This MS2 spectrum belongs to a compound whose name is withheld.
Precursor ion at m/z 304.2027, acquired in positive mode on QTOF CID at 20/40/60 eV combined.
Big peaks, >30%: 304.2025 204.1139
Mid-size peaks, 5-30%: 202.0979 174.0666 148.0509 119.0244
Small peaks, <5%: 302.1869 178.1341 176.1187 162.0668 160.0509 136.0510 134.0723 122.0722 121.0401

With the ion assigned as [M+H]+, the free molecule has mass 304.2027 - 1.0073 = 303.1954.
Mass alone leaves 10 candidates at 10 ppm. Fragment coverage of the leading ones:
C17H25N3O2 +2.5 ppm, 100%
C15H30NO3P -3.0 ppm, 100%
C16H30ClNO2 -3.6 ppm, 100%
Fragment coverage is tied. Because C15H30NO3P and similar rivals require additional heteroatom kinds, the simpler C17H25N3O2 is chosen (+2.5 ppm; RDBE 7).
Assigned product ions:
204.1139 C11H14N3O+, loss of C6H12O
202.0979 C11H12N3O+, loss of C6H14O
176.1187 C10H14N3+, loss of C7H12O2
174.0666 C9H8N3O+, loss of C8H18O
148.0509 C7H6N3O+, loss of C10H20O
136.0510 C6H6N3O+, loss of C11H20O
119.0244 C6H3N2O+, loss of C11H23NO
Assign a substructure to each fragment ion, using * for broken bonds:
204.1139 *C(=O)Nc1ccc(N2CCCCC2)nc1
202.0979 *C(=O)Nc1ccc(N2CCCCC2)nc1
176.1187 *Nc1ccc(N2CCCCC2)nc1
119.0244 *C(=O)Nc1ccc(*)nc1
Conclusion: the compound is C1CC(C(=O)Nc2ccc(N3CCCCC3)nc2)C(CC)O1, formula C17H25N3O2.
